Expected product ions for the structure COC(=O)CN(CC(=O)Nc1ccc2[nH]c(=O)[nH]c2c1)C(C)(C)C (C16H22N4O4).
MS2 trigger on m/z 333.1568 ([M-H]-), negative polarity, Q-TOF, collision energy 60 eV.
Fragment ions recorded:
>30% at m/z 147.045, 174.030, 174.034.
5-30% at m/z 146.035.
Ion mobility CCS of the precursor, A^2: 183.8
